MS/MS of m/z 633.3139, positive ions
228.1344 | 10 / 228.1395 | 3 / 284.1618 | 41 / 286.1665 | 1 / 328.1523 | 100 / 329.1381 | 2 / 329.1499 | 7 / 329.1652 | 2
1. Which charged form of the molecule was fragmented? [2M+Na]+
2. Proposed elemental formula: C17H23NO4
3. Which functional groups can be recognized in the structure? carboxylic acid; amide; benzene ring
4. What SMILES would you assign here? CC(C(=O)O)C(=O)Nc1ccccc1OCC1CCCCC1
5. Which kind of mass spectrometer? Bruker timsTOF Pro 2
6. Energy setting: 40 eV
7. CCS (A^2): 256.6
